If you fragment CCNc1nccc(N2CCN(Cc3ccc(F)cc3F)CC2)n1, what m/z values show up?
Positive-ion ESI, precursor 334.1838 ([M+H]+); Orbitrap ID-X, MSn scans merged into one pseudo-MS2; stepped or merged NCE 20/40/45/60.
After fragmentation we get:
LARGE (above 30% of base peak): 57.0135; 101.0196; 107.0290 [C7H4F+]; 111.0664; 127.0352 [C7H5F2+]; 137.0820 [C6H9N4+]; 139.0977 [C6H11N4+]; 165.1134 [C8H13N4+]; 206.1401 [C10H16N5+]; 334.1835 [C17H22F2N5+] | MEDIUM (5-30%): 44.0495 [C2H6N+]; 51.0041; 52.0182; 67.0290; 69.0446; 75.0040; 81.0134; 94.0399 [C4H4N3+]; 163.0977 [C8H11N4+]; 191.1291 [C10H15N4+]
